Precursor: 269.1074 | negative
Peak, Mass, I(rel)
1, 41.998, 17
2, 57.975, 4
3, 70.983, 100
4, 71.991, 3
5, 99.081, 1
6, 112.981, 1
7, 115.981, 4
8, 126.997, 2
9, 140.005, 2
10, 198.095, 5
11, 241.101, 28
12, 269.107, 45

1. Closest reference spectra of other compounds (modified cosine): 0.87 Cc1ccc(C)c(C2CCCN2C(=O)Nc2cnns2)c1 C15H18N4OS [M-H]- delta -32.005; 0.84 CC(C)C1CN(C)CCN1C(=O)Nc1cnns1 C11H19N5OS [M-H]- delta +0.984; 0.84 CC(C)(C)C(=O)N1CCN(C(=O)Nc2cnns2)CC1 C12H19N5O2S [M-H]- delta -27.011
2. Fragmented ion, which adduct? [M-H]-
3. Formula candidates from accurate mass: C10H20ClFN2O3 (+0.1 ppm), C11H18N4O2S (-1.4 ppm), C9H12F2N8 (-2.3 ppm), C12H24Cl2O2 (-2.4 ppm), C13H19ClN2O2 (+4.3 ppm); 13 CHNOPSFCl formulas within 5 ppm
4. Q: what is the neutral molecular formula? C11H18N4O2S
5. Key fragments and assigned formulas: 41.998 CNO-
6. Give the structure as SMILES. CC(C)CC1COCCN1C(=O)Nc1cnns1
7. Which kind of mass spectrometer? Orbitrap ID-X
8. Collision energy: NCE 20/30/60 merged
